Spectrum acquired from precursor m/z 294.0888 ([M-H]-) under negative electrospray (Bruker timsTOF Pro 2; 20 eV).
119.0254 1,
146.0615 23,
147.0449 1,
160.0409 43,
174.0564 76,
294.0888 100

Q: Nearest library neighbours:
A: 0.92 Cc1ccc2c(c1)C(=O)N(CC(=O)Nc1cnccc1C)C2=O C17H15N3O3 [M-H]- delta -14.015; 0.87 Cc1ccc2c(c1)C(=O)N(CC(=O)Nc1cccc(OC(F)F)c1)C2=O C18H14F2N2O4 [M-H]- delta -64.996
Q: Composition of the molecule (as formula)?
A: C16H13N3O3
Q: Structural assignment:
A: c12ccc(C)cc1C(=O)N(CC(=O)Nc1cccnc1)C2=O
Q: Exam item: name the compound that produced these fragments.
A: 2-(5-methyl-1,3-dioxo-2,3-dihydro-1H-isoindol-2-yl)-N-(pyridin-3-yl)acetamide
